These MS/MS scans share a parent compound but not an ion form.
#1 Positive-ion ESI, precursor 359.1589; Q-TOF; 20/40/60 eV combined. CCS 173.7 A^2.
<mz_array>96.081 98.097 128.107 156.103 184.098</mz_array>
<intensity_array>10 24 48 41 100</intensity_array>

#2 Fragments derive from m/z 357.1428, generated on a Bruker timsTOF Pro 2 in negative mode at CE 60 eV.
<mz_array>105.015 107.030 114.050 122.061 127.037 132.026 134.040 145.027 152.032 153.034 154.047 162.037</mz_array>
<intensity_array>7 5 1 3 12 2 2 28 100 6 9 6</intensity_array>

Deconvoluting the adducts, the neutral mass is 358.1516 from 359.1589 as [M+H]+, 358.1501 from 357.1428 as [M-H]-.
Chemical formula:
C17H21F3N2O3
Fragment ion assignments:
from the [M-H]- precursor, 154.047 C8H6F2N-, 152.032 C8H4F2N-, 145.027 C7H4F3-, 127.037 C7H5F2-, 105.015 C7H2F-
SMILES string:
c1cc(F)c(F)c(F)c1CCNC(=O)CN1CCCCC(OC)C1=O
